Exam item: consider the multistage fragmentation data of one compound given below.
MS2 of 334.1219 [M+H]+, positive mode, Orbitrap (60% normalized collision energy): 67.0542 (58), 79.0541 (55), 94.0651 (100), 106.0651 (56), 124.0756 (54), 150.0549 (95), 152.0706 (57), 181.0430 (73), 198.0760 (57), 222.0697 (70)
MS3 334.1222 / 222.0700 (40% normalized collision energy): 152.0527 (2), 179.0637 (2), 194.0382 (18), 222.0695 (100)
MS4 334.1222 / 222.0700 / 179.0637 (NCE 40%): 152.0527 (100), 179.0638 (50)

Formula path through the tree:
C16H20N3O3S+, minus C6H8O2 gives C10H12N3OS+, minus CHNO gives C9H11N2S+
Question: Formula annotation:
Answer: C16H19N3O3S
Question: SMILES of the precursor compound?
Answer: O=C(Nc1nc2c(s1)CCCC2)c1coc(C2CCOCC2)n1
